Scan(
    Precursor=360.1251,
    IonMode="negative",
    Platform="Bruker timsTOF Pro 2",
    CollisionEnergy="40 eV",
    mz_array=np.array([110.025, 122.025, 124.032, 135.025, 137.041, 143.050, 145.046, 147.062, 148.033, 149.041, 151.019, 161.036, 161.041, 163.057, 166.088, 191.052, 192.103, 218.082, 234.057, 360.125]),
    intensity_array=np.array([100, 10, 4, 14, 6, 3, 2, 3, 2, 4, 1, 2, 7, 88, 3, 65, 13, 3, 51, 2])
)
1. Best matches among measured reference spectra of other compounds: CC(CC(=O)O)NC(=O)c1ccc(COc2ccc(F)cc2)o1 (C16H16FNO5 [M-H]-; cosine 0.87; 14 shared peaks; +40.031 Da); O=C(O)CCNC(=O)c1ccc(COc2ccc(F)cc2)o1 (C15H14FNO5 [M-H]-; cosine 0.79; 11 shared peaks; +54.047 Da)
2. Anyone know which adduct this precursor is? [M-H]-
3. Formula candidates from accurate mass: C19H20FNO5 (-0.5 ppm), C12H29ClN3O3PS (-8.9 ppm), C13H29Cl2N3O2S (-9.4 ppm); 84 CHNOPSFCl formulas within 10 ppm
4. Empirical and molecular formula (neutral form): C19H20FNO5
5. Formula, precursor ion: C19H19FNO5-
6. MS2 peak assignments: 234.057 C12H9FNO3-, 192.103 C11H14NO2-, 191.052 C11H8FO2-, 163.057 C10H8FO-, 161.041 C10H6FO-, 124.032 C10H4-, 110.025 C5H4NO2-
7. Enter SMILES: O=C(NCC1(C(=O)O)CCCC1)c1ccc(COc2ccc(F)cc2)o1
8. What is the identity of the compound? 1-[({5-[(4-fluorophenoxy)methyl]furan-2-yl}formamido)methyl]cyclopentane-1-carboxylic acid
